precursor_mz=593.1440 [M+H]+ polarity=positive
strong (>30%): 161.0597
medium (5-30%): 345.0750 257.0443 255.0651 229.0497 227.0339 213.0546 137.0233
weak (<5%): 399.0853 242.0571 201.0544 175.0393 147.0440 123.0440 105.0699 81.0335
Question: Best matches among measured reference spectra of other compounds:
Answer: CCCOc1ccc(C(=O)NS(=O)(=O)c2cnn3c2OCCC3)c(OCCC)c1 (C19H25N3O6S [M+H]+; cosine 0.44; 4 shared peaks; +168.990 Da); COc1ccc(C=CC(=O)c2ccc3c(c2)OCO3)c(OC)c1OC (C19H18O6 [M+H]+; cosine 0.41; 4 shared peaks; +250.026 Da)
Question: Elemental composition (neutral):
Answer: C34H24O10
Question: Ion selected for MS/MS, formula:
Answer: C34H25O10+
Question: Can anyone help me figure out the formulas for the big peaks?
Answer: 257.0443 C14H9O5+, 161.0597 C10H9O2+, 137.0233 C7H5O3+
Question: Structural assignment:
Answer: CC12CC(c3ccc(O)cc3O1)C13OC1(c1ccc(O)cc1O)Oc1cc(-c4cc5ccc(O)cc5o4)cc(O)c1C3C2=O
Question: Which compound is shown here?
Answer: Mulberrofuran q
Question: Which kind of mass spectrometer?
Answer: Orbitrap ID-X
Question: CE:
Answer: NCE 60%
